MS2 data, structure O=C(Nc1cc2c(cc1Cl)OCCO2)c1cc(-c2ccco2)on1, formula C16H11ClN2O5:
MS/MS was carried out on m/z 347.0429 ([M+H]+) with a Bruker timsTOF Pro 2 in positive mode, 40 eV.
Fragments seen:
95.0133[798],106.0294[284] C6H4NO+,162.0194[1000] C8H4NO3+,184.0167[420] C8H7ClNO2+,185.0244[527],188.0225[361],196.0170[325] C9H7ClNO2+,244.0488[448]
CCS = 176.7
